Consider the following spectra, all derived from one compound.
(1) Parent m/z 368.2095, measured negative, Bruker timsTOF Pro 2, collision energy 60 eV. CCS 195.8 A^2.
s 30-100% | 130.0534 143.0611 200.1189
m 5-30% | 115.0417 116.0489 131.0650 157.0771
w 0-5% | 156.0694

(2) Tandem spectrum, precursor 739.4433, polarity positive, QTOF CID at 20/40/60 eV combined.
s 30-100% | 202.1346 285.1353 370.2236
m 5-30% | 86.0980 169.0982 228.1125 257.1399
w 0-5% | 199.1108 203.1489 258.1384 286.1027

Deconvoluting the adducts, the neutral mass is 369.2168 from 368.2095 as [M-H]-; 369.2180 from 739.4433 as [2M+H]+.
{"formula": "C20H27N5O2", "fragments": "from the [M-H]- precursor, 200.1189 C12H14N3-; 143.0611 C9H7N2-; 130.0534 C8H6N2-; 116.0489 C8H6N-; 115.0417 C8H5N-", "name": "4-(1H-indol-4-yl)-N-[2-oxo-2-(piperidin-1-yl)ethyl]piperazine-1-carboxamide", "smiles": "O=C(CNC(=O)N1CCN(c2cccc3[nH]ccc23)CC1)N1CCCCC1"}
